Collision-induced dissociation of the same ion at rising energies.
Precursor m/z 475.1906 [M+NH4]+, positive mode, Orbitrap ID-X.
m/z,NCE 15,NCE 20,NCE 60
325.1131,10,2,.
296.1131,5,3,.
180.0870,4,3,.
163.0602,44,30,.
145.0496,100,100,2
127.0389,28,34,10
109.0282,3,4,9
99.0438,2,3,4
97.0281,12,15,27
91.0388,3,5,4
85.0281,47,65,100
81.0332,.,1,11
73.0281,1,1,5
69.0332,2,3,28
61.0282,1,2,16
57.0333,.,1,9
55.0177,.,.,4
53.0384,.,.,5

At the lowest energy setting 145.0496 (C6H9O4+) is the base peak; at the highest, 85.0281 (C4H5O2+) is.
1. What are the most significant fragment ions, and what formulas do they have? 325.1131 C12H21O10+; 163.0602 C6H11O5+; 145.0496 C6H9O4+; 127.0389 C6H7O3+; 97.0281 C5H5O2+; 85.0281 C4H5O2+; 81.0332 C5H5O+; 69.0332 C4H5O+
2. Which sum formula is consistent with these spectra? C20H27NO11
3. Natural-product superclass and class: Amino acids and Peptides; Amino acid glycosides; Cyanogenic glycosides
4. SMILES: C(O)C1OC(OCC2OC(OC(C#N)c3ccccc3)C(O)C(O)C2O)C(O)C(O)C1O
5. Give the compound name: amygdalin
6. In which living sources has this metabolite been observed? Prunus armeniaca, Prunus persica and others
